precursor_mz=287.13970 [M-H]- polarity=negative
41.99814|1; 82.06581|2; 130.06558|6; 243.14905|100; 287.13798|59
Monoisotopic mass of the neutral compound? 288.1474. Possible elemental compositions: C16H20N2O3 (-1.4 ppm), C7H22FN6O3P (-1.8 ppm), C10H21N6O2P (+2.1 ppm), C11H20F4N2O2 (+3.1 ppm), C9H20N8OS (-3.8 ppm); 13 CHNOPSFCl formulas within 5 ppm. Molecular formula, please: C16H20N2O3. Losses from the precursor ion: CO2 (carbon dioxide) to 243.14905. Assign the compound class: Carboxylic acids and derivatives. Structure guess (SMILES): CCC(C)C(NC(=O)c1ccc2c(ccn2C)c1)C(=O)O. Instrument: Orbitrap ID-X, MSn scans merged into one pseudo-MS2. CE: merged NCE 20/30/40/60.
